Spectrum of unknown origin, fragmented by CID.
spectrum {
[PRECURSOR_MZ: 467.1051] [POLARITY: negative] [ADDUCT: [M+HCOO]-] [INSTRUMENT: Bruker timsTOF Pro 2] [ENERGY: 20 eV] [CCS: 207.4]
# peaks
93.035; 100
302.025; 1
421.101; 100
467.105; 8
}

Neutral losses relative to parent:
CH2O2 (formic acid from the adduct) to 421.101
Proposed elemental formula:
C20H23ClN2O4S
Structure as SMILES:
c1ccccc1OCCNC(=O)C1CCN(S(=O)(=O)c2ccc(Cl)cc2)CC1
